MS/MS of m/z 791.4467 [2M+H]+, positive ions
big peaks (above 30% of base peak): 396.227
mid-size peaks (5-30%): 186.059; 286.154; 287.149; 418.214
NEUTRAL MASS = 395.2209
FORMULA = C23H29N3O3
SMILES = Cc1nc(C(=O)N2CCC(NC(=O)CC3CCCC3)CC2)c(-c2ccccc2)o1
NAME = 2-cyclopentyl-N-[1-(2-methyl-5-phenyl-1,3-oxazole-4-carbonyl)piperidin-4-yl]acetamide
INSTRUMENT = Bruker timsTOF Pro 2
COLLISION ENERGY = 40 eV
CCS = 279.1
